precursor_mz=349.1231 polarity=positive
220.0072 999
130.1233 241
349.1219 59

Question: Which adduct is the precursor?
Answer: [M+H]+
Question: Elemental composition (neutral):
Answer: C17H20N2O4S
Question: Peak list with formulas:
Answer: 220.0072 C10H6NO3S+, 130.1233 C7H16NO+
Question: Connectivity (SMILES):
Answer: C(C)N(CC1CCOC1)C(=O)c1ccsc1NC(=O)c1ccco1
Question: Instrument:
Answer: Bruker timsTOF Pro 2
Question: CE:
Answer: 20 eV
